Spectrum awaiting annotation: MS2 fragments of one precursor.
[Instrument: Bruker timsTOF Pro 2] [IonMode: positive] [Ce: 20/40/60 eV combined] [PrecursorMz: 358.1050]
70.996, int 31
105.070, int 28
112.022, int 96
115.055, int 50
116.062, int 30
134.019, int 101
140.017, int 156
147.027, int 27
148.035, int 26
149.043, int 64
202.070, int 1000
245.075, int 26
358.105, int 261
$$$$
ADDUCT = [M+H]+
FRAGMENTS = 202.070 C12H12NS+; 140.017 C6H6NOS+; 112.022 C5H6NS+
FORMULA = C18H19N3OS2
RDBE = 11
GROUPS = amide, benzene ring, thiazole
SMILES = Cc1nc(C)c(C(=O)NCCc2nc(-c3ccccc3)c(C)s2)s1
NAME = 2,4-dimethyl-N-[2-(5-methyl-4-phenyl-1,3-thiazol-2-yl)ethyl]-1,3-thiazole-5-carboxamide
